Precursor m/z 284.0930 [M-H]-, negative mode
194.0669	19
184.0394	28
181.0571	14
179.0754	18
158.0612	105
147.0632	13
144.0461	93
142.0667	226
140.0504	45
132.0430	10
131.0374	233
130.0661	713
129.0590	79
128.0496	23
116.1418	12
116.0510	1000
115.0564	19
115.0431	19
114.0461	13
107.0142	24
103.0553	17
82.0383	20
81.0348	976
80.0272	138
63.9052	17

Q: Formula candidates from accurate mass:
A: C16H15NO4 (+0.6 ppm), C9H15N7O2S (-1.8 ppm), C11H18F3NO2S (-2.7 ppm), C11H24ClNOS2 (+5.2 ppm), C6H17Cl2N9 (+6.6 ppm); 31 CHNOPSFCl formulas within 10 ppm
Q: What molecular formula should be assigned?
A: C16H15NO4
Q: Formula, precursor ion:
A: C16H14NO4-
Q: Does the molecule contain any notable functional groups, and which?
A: carboxylic acid; amide; benzene ring; furan
Q: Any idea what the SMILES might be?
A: Cc1ccc(C(=O)N2CC(CC(=O)O)c3ccccc32)o1
Q: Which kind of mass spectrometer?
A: Bruker timsTOF Pro 2
Q: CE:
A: 60 eV
Q: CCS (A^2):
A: 172.3
